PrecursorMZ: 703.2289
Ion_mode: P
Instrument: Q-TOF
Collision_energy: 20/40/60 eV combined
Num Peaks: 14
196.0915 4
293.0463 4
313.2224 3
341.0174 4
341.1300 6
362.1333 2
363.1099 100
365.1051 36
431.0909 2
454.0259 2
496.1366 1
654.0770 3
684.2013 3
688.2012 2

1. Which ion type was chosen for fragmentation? [2M+Na]+
2. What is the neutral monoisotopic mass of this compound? 340.1190
3. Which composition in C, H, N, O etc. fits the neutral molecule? C16H21ClN2O4
4. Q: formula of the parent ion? C32H42Cl2N4NaO8+
